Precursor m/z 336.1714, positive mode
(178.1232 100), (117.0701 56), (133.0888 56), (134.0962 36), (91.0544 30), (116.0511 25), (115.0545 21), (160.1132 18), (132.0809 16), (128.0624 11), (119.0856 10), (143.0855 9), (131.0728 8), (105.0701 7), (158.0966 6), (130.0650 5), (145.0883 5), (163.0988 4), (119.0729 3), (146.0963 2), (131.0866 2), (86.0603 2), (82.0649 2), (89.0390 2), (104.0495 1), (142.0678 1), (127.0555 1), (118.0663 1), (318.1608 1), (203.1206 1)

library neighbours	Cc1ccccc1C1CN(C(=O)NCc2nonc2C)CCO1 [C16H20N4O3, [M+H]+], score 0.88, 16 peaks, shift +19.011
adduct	[M+H]+
formula	C20H21N3O2
fragments	178.1232 C11H16NO+; 160.1132 C11H14N+; 134.0962 C9H12N+; 133.0888 C9H11N+; 117.0701 C9H9+; 116.0511 C8H6N+; 115.0545 C9H7+; 91.0544 C7H7+
groups	nitrile; urea; benzene ring; morpholine
smiles	CC1(c2ccccc2)CN(C(=O)NCc2cccc(C#N)c2)CCO1
instrument	Bruker timsTOF Pro 2
collision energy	40 eV
ccs	177.2
